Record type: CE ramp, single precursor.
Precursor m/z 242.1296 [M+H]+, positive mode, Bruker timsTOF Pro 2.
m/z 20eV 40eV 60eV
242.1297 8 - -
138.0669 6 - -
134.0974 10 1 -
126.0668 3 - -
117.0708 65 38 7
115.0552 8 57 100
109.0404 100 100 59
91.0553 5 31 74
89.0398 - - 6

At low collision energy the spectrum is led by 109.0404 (C5H5N2O+); at high energy, 115.0552 (C9H7+) takes over.
Fragments: 117.0708 C9H9+, 115.0552 C9H7+, 109.0404 C5H5N2O+, 91.0553 C7H7+
Formula: C14H15N3O
Smiles: Cc1cc(C(=O)NCC2Cc3ccccc32)[nH]n1
